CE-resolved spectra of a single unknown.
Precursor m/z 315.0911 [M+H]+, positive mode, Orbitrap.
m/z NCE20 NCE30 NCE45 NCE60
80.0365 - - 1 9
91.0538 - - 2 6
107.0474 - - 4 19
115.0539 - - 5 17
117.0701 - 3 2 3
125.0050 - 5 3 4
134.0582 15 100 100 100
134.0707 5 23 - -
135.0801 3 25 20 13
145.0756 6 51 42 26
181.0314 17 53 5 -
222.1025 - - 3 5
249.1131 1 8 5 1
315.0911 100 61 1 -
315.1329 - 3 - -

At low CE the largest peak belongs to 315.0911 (C15H15N4O2S+); by high CE, 134.0582 (C6H6N4+) is largest.
Fragments: 181.0314 C9H9O2S+; 134.0582 C6H6N4+; 115.0539 C9H7+
Formula: C15H14N4O2S
Smiles: O=S(=O)(Nc1cccn2cnnc12)c1ccc2c(c1)CCC2
Name: N-{[1,2,4]TRIAZOLO[4,3-A]PYRIDIN-8-YL}-2,3-DIHYDRO-1H-INDENE-5-SULFONAMIDE
